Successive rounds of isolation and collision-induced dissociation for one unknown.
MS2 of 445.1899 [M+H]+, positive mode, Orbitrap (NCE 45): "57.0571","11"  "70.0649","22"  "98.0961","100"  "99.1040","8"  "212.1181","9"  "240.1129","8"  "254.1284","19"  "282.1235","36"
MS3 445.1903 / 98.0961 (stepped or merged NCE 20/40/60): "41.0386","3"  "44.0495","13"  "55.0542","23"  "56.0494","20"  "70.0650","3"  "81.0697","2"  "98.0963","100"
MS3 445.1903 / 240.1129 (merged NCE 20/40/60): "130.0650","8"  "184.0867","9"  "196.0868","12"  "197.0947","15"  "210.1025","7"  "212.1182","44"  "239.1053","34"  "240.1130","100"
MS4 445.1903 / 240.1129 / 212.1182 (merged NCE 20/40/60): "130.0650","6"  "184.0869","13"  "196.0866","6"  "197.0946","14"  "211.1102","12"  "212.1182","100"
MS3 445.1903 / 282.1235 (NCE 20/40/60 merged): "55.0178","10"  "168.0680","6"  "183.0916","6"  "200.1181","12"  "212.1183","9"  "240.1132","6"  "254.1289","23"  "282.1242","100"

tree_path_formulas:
C22H29N4O4S+, minus C16H17N3O4S gives C6H12N+
C22H29N4O4S+, minus C8H15NO3S gives C14H14N3O+, minus CO gives C13H14N3+
C22H29N4O4S+, minus C6H13NO2S gives C16H16N3O2+
- Deduce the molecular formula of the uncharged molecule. C22H28N4O4S
- Name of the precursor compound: 3-[3-(AZEPANE-1-SULFONYL)-4-METHYLPHENYL]-2-ETHYL-4H,5H,6H,7H,8H-PYRAZOLO[1,5-A][1,3]DIAZEPINE-5,8-DIONE
- Connectivity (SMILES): CCc1nn2c(c1-c1ccc(C)c(S(=O)(=O)N3CCCCCC3)c1)NC(=O)CCC2=O
